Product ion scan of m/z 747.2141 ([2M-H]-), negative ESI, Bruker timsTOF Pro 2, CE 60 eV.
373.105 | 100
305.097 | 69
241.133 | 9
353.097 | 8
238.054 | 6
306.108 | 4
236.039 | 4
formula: C16H20F2N2O4S
precursor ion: C32H39F4N4O8S2-
rdbe: 7
